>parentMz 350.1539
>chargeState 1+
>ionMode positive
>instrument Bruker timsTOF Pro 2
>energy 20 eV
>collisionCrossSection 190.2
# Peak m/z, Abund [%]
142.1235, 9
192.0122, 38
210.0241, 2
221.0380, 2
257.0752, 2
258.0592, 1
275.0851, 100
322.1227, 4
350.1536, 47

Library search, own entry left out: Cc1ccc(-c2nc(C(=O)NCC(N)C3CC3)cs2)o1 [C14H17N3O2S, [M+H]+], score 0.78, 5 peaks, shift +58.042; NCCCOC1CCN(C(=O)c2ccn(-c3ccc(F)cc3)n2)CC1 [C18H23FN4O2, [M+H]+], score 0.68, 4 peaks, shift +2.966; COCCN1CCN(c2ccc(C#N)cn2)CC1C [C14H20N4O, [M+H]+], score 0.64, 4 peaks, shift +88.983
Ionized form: [M+H]+
Candidate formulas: C11H22F3N3O6 (+1.6 ppm), C17H23N3O3S (+1.7 ppm), C22H20FNO2 (-3.4 ppm), C11H26Cl2FN5O2 (+5.3 ppm), C18H24NO4P (+6.7 ppm); 63 CHNOPSFCl formulas within 10 ppm
What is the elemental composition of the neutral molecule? C17H23N3O3S
Peak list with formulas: 322.1227 C15H20N3O3S+, 275.0851 C14H15N2O2S+, 192.0122 C9H6NO2S+, 142.1235 C8H16NO+
Can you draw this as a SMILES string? Cc1ccc(-c2nc(C(=O)N3CCC(N(C)CCO)C3C)cs2)o1
